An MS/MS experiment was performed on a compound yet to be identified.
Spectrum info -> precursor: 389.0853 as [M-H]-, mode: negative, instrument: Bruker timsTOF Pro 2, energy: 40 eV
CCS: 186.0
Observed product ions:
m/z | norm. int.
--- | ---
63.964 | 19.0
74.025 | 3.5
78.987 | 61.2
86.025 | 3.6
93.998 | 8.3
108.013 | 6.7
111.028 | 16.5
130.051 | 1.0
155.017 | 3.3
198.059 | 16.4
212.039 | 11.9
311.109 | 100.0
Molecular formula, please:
C15H22N2O6S2
What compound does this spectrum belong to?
2-(N-{[4-(4,5-dimethylthiophene-2-carbonyl)morpholin-2-yl]methyl}methanesulfonamido)acetic acid
Structure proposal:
Cc1cc(C(=O)N2CCOC(CN(CC(=O)O)S(C)(=O)=O)C2)sc1C
